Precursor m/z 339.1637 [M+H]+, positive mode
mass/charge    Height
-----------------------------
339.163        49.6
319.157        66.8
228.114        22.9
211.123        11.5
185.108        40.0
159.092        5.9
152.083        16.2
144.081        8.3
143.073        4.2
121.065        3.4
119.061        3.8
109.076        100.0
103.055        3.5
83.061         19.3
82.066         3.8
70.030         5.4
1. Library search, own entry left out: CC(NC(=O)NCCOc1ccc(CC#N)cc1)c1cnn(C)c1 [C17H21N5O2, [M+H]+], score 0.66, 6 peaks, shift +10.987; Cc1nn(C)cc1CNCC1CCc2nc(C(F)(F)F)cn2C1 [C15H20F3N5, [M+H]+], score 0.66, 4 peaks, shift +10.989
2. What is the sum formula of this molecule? C16H20F2N4O2
3. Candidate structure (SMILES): CC(NC(=O)NC(C)c1cnn(C)c1)c1cccc(OC(F)F)c1
4. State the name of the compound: 1-{1-[3-(difluoromethoxy)phenyl]ethyl}-3-[1-(1-methyl-1H-pyrazol-4-yl)ethyl]urea
5. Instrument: Bruker timsTOF Pro 2
6. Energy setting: 20/40/60 eV combined
7. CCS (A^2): 171.3
